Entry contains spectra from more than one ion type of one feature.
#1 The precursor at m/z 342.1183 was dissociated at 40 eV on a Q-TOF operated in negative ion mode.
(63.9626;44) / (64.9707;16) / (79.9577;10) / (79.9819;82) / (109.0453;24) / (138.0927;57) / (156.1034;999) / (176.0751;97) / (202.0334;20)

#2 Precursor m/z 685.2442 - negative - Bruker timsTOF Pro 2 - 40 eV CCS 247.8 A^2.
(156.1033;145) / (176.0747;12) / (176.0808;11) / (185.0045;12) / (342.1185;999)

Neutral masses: 343.1256 from 342.1183 as [M-H]-; 343.1257 from 685.2442 as [2M-H]-.
{"formula": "C16H22FNO4S", "fragments": "from the [2M-H]- precursor, 342.1185 C16H21FNO4S-; 156.1033 C8H14NO2-", "smiles": "Cc1cc(F)ccc1CS(=O)(=O)NC1CCCCC1CC(=O)O"}
